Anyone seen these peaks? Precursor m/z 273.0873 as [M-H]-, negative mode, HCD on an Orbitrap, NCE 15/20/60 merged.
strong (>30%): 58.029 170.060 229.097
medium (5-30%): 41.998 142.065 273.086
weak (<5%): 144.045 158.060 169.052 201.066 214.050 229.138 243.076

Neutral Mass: 274.0954
Neutral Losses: CO2 (carbon dioxide) to 229.097
Formula: C14H14N2O4
Rdbe: 9
Groups: carboxylic acid, amide, benzene ring, pyridine
Smiles: CC(=O)NC(Cc1cc(=O)[nH]c2ccccc12)C(=O)O
